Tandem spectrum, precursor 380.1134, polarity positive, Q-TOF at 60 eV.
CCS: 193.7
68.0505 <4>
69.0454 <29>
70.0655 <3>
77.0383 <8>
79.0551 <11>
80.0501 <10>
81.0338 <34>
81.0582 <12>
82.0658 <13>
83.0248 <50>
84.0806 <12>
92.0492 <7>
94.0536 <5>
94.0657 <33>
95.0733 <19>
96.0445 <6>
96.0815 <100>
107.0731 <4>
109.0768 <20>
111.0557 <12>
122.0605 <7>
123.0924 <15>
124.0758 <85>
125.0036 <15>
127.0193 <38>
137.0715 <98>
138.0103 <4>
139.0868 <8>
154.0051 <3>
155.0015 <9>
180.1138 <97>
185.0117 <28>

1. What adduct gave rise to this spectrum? [M+H]+
2. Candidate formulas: C11H15F2N7O6 (+2.5 ppm), C16H18ClN5O4 (+3.7 ppm), C15H19F2NO8 (-4.6 ppm); 127 CHNOPSFCl formulas within 10 ppm
3. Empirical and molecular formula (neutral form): C16H18ClN5O4
4. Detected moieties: amide, tertiary amine, nitro, benzene ring, piperidine, aryl chloride
5. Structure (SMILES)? c1(Cl)ccc(NC(=O)CN2CCCC(c3nc(C)no3)C2)c([N+](=O)[O-])c1
